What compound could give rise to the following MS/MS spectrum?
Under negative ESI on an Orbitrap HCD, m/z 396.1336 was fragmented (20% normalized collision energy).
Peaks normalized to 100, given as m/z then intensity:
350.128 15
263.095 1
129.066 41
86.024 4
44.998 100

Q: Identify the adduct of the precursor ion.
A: [M+HCOO]-
Q: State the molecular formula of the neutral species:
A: C17H22ClN3O3
Q: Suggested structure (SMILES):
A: NC(=O)C1CN(C(=O)NCC2(c3ccc(Cl)cc3)CCC2)CCO1
